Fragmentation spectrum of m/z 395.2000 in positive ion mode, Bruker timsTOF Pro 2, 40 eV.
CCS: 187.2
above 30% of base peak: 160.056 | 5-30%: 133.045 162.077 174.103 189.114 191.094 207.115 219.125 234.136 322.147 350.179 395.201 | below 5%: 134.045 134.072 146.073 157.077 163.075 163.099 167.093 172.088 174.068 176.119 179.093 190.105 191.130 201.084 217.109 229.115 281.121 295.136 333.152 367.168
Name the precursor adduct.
[M+H]+
Which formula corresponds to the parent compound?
C21H23FN6O
Putative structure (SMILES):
Cc1nc(C(N)=O)nc(N2CCC(NCc3cnc4c(F)cccc4c3)C2)c1C
